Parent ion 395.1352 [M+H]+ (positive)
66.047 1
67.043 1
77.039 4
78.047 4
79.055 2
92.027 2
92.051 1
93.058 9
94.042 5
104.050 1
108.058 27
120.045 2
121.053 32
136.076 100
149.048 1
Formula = C20H18N4O5
Precursor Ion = C20H19N4O5+
Diagnostic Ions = 77.039 = phenyl
Smiles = c1cc(NC(=O)C2CC(=O)N(c3ccc(OC)cc3)C2)ccc1-c1noc(=O)[nH]1
Instrument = Bruker timsTOF Pro 2
Collision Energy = 60 eV
Ccs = 207.6
